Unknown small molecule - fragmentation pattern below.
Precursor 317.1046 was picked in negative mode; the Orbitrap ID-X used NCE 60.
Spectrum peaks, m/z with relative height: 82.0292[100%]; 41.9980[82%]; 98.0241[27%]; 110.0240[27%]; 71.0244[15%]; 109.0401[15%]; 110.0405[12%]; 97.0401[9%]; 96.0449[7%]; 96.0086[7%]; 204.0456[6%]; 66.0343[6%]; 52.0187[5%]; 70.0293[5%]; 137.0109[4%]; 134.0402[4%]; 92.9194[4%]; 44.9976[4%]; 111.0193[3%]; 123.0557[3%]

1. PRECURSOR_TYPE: [M-H]-
2. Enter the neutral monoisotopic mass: 318.1128
3. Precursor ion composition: C15H14FN4O3-
4. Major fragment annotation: 98.0241 C4H4NO2-, 82.0292 C4H4NO-, 41.9980 CNO-
5. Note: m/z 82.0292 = C4H4NO-
6. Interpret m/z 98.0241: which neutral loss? C11H10FN3O
7. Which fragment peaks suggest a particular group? 41.9980 = cyanate
8. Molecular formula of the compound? C15H15FN4O3
9. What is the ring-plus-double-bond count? 10
10. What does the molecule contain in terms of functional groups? amide; lactam; benzene ring; aryl fluoride
11. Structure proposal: Cc1noc(CNC(=O)C2CC(=O)N(c3ccc(F)cc3)C2)n1
